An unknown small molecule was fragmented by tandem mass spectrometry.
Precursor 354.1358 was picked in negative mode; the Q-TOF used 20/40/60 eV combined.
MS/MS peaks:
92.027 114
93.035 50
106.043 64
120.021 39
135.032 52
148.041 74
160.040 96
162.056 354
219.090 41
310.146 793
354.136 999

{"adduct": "[M-H]-", "neutral_losses": "CO2 (carbon dioxide) to 310.146", "formula": "C20H21NO5", "smiles": "O=C(O)CC1COCCN1C(=O)c1ccc(OCc2ccccc2)cc1"}
